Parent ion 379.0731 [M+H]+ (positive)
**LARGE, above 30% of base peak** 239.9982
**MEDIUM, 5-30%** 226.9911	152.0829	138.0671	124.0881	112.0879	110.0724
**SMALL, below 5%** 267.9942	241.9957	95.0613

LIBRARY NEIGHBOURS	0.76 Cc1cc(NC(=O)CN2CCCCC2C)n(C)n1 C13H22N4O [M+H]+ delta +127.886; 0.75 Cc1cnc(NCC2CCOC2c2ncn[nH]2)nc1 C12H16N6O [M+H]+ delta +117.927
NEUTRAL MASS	378.0650
FORMULA	C17H16Cl2N4O2
SMILES	Cc1ccc2c(Cl)cc(Cl)c(OCC(=O)Nc3cc(C)nn3C)c2n1
NAME	2-[(5,7-dichloro-2-methylquinolin-8-yl)oxy]-N-(1,3-dimethyl-1H-pyrazol-5-yl)acetamide
INSTRUMENT	Bruker timsTOF Pro 2
COLLISION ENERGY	40 eV
CCS	185.3
